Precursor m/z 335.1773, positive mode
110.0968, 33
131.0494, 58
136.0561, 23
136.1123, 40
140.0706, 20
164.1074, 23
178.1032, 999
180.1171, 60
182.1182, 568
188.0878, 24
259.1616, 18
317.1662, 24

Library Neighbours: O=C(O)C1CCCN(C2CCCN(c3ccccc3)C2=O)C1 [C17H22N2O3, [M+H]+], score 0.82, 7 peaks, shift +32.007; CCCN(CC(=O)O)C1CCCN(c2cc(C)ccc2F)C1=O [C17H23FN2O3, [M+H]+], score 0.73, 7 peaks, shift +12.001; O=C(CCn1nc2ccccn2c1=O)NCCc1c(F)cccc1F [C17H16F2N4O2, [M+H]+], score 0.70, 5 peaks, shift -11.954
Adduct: [M+H]+
Neutral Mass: 334.1693
Formula: C18H23FN2O3
Smiles: Cc1cc(F)ccc1N1CCCC(N2CCCC(C(=O)O)C2)C1=O
Name: 1'-(4-fluoro-2-methylphenyl)-2'-oxo-[1,3'-bipiperidine]-3-carboxylic acid
Instrument: Bruker timsTOF Pro 2
Collision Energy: 40 eV
Ccs: 178.2
